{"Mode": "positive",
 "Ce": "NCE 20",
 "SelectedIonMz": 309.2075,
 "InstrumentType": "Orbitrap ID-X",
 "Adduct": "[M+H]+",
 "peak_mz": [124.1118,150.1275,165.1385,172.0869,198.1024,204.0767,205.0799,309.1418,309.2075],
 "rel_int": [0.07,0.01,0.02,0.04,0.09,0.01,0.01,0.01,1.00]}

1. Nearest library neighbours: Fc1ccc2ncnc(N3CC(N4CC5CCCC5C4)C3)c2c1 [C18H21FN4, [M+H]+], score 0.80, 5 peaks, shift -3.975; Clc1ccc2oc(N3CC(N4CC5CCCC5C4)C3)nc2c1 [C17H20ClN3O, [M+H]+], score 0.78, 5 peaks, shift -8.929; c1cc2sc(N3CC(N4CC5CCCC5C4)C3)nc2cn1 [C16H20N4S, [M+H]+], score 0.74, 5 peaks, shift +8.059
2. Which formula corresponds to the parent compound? C19H24N4
3. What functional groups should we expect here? tertiary amine, benzene ring, pyrrolidine
4. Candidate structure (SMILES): Cc1nnc(N2CC(N3CC4CCCC4C3)C2)c2ccccc12
5. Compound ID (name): 1-methyl-4-(3-{octahydrocyclopenta[c]pyrrol-2-yl}azetidin-1-yl)phthalazine
